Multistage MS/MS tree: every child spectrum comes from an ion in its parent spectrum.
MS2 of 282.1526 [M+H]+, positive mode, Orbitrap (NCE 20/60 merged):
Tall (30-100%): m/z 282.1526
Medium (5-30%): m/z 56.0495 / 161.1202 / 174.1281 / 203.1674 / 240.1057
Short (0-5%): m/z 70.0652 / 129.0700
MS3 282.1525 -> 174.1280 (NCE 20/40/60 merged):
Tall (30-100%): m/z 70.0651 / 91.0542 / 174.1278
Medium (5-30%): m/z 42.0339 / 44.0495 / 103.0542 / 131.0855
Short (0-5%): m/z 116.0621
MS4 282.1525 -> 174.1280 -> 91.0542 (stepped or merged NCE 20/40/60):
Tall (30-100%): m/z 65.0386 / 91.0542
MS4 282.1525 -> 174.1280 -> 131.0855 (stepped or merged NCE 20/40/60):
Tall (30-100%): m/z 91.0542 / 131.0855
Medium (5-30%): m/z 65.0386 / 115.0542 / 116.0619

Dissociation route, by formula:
C15H24NO2S+ -(C3H8O2S)-> C12H16N+ -(C5H9N)-> C7H7+
C15H24NO2S+ -(C3H8O2S)-> C12H16N+ -(C2H5N)-> C10H11+
Empirical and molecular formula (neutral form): C15H23NO2S. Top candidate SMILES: CCCN1CCC(c2cccc(S(C)(=O)=O)c2)CC1. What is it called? Pridopidine.
